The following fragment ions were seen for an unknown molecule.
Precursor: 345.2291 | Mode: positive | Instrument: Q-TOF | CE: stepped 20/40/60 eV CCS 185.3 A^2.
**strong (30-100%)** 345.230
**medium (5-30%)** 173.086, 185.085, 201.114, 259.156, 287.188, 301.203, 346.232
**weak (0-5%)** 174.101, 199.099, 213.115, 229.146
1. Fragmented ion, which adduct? [M+H]+
2. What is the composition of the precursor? C19H29N4O2+
3. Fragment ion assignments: 185.085 C10H9N4+; 173.086 C9H9N4+
4. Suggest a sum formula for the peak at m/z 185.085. C10H9N4+
5. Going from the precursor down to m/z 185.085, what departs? C9H20O2
6. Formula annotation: C19H28N4O2
7. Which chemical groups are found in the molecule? nitrile; pyridine
8. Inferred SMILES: c1(C#N)c(N2CCCOC(C)C2)cc(C)nc1N1CCCOC(C)C1
